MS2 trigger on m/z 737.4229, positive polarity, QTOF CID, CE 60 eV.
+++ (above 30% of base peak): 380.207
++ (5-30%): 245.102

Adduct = [2M+Na]+
Formula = C19H27N5O2
Fragments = 380.207 C19H27N5NaO2+; 245.102 C10H14N4NaO2+
Groups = urea; benzene ring
Smiles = Cc1ccccc1CN(C)C(=O)NCCCn1nc2n(c1=O)CCCC2
